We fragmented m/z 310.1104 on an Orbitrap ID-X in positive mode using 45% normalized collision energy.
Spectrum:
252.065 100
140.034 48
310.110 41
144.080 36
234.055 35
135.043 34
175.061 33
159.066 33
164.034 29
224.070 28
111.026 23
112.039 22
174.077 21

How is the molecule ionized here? [M+H]+. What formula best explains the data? C16H12FN5O. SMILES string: c1ccc(F)cc1Cc1nc(-c2ccc3nnn(C)c3c2)no1. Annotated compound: 6-{5-[(3-FLUOROPHENYL)METHYL]-1,2,4-OXADIAZOL-3-YL}-1-METHYL-1H-1,2,3-BENZOTRIAZOLE.
